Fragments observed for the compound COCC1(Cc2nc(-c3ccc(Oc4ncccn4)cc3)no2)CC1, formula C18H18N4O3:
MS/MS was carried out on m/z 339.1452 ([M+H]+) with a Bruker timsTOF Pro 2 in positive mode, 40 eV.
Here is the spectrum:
>30% at m/z 211.062 [C11H7N4O+], 213.078 [C11H9N4O+].
5-30% at m/z 85.065 [C5H9O+], 95.050 [C6H7O+], 142.053 [C9H6N2+], 168.069 [C11H8N2+], 169.070, 170.072, 171.056 [C10H7N2O+], 182.085 [C12H10N2+], 183.064, 183.092 [C12H11N2+], 184.099, 197.059, 197.072 [C12H9N2O+], 236.082, 237.079 [C13H9N4O+], 239.057 [C12H7N4O2+].
<5% at m/z 196.064 [C12H8N2O+], 235.075.
